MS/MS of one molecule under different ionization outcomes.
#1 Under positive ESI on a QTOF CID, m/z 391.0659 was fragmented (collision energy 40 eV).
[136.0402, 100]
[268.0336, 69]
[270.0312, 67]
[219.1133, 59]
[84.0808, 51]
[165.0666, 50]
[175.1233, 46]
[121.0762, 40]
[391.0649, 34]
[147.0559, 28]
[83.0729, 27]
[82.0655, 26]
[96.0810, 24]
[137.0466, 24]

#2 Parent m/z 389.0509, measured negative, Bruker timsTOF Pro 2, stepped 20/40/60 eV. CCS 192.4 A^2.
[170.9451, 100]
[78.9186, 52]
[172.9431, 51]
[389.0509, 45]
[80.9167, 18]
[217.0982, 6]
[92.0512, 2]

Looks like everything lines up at 390.0586 from 391.0659 as [M+H]+; 390.0582 from 389.0509 as [M-H]- neutral.
Q: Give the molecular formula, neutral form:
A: C18H19BrN2O3
Q: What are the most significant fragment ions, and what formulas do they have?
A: from the [M-H]- precursor, 217.0982 C12H13N2O2-; 170.9451 C6H4BrO-; 78.9186 Br-
Q: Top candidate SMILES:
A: c1cnc(CN2CCC(Oc3cccc(Br)c3)CC2)c(C(=O)O)c1
